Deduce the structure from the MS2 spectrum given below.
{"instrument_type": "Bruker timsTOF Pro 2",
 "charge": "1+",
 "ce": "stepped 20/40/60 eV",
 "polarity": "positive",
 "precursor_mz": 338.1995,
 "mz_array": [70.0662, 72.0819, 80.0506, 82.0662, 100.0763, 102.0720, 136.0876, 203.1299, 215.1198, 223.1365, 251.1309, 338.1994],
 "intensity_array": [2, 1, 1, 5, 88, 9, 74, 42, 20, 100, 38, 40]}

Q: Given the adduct [M+H]+, what is the neutral mass? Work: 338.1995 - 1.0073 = 337.1922 Da.
25 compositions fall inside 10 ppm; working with C16H24FN5O2 (+2.4 ppm; RDBE 7).
Key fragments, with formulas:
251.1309 C12H16FN4O+, loss of morpholine (C4H9NO)
223.1365 C11H16FN4+, loss of C5H9NO2
215.1198 C10H16FN2O2+, loss of C6H9N3
102.0720 C5H9FN+, loss of C11H16N4O2
100.0763 C5H10NO+, loss of C11H15FN4O; methylene-morpholinium
82.0662 C5H8N+, loss of C11H17FN4O2
So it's O=C(C1CC(F)CN1Cc1nnc2n1CCCC2)N1CCOCC1, which fits C16H24FN5O2.
